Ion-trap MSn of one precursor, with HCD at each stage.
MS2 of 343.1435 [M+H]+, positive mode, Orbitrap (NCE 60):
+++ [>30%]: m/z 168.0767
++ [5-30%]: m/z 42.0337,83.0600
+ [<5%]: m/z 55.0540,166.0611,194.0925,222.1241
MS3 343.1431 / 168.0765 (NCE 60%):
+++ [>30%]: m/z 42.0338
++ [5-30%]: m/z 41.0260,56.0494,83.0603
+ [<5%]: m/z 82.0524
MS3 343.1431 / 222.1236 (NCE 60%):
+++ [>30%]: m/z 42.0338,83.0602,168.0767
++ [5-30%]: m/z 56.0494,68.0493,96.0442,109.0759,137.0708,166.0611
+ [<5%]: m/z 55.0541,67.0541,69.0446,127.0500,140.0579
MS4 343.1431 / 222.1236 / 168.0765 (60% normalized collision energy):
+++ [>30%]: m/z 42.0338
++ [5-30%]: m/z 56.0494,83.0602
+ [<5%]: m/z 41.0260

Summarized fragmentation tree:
C14H23N4O4S+, minus C7H13NO2S gives C7H10N3O2+
C14H23N4O4S+, minus C3H7NO2S gives C11H16N3O2+, minus C4H6 gives C7H10N3O2+
Question: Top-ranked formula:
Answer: C14H22N4O4S
Question: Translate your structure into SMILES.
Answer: Cn1cc(N2CCC(NS(=O)(=O)C3CC3)CC2)c(=O)n(C)c1=O
